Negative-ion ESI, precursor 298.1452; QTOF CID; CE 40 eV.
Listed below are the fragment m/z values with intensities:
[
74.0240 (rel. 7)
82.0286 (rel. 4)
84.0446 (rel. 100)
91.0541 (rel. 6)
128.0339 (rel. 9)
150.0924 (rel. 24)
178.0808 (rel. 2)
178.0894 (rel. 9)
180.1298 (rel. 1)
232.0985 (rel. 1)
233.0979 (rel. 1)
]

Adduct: [M-H]-
Neutral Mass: 299.1521
Precursor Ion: C18H20NO3-
Fragments: 150.0924 C9H12NO-, 128.0339 C5H6NO3-, 91.0541 C7H7-, 84.0446 C4H6NO-, 82.0286 C4H4NO-, 74.0240 C2H4NO2-
Diagnostic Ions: 74.0240 = glycinate
Formula: C18H21NO3
Rdbe: 9
Groups: carboxylic acid; amide; benzene ring
Smiles: C1(C(=O)N(CCc2ccccc2)CC(=O)O)CC2C=CC1C2
